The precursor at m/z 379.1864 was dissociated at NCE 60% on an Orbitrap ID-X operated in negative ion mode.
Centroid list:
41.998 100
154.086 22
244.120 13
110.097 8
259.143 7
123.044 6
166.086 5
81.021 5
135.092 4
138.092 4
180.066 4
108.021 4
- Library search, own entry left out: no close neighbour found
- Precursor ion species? [M-H]-
- Predicted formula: C19H28N2O6
- Formula, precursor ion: C19H27N2O6-
- Assign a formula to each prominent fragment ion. 259.143 C15H19N2O2-, 166.086 C9H12NO2-, 154.086 C8H12NO2-, 135.092 C8H11N2-, 123.044 C7H7O2-, 110.097 C7H12N-, 81.021 C4H3NO-, 41.998 CNO-
- What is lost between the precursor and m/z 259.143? C4H8O4
- Tentative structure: COC(=O)C(CC(C)C)NC(=O)CCNC(=O)c1ccc(OC)c(OC)c1
